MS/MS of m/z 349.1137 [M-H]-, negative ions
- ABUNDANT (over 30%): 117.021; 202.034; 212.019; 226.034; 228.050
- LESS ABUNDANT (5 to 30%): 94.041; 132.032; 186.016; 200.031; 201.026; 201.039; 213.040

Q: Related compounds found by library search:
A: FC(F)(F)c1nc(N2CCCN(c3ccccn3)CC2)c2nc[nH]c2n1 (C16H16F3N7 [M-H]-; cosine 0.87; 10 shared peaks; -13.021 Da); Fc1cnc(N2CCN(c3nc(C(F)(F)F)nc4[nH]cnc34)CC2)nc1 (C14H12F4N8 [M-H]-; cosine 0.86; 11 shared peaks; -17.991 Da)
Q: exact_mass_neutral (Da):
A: 350.1215
Q: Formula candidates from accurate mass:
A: C14H22O10 (-0.9 ppm), C14H13F3N8 (-1.6 ppm), C12H15FN10S (+6.8 ppm); 92 CHNOPSFCl formulas within 10 ppm
Q: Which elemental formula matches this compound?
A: C14H13F3N8
Q: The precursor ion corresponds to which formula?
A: C14H12F3N8-
Q: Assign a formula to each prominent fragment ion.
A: 228.050 C8H5F3N5-, 212.019 C7HF3N5-, 117.021 C5HN4-
Q: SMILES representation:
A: FC(F)(F)c1nc(N2CCN(c3cccnn3)CC2)c2nc[nH]c2n1
Q: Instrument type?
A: Bruker timsTOF Pro 2
Q: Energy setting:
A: 60 eV
Q: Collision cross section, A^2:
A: 177.7
